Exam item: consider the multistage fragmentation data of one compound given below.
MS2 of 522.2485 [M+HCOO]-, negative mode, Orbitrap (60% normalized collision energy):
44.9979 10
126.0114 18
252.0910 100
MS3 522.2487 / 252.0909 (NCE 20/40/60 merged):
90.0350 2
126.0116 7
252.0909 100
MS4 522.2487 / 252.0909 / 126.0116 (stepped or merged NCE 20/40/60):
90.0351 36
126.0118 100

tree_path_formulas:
C25H37ClN5O5-, minus C13H22N2O4 gives C12H15ClN3O-, minus C6H10N2O gives C6H5ClN-
FORMULA: C24H36ClN5O3
SMILES: c1cccc(NC(=O)CN2CCN(C(=O)NC3CCN(C(=O)C(CC)CC)CC3)CC2)c1Cl
